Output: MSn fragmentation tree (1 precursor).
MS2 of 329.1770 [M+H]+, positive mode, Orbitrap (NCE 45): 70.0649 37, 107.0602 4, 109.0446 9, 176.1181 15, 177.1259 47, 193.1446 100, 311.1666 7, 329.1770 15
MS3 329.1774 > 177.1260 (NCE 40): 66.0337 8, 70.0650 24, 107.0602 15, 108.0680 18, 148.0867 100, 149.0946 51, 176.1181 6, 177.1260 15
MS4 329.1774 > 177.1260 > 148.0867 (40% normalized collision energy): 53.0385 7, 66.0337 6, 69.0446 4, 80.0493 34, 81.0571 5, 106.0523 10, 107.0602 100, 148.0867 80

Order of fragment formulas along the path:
C18H22FN4O+ -(C8H7FNO)-> C10H15N3+ -(C2H5)-> C8H10N3+
Formula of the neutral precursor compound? C18H21FN4O
Give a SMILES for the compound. Cc1cc(N2CCCC2)nc(CNC(=O)Cc2ccc(F)cc2)n1
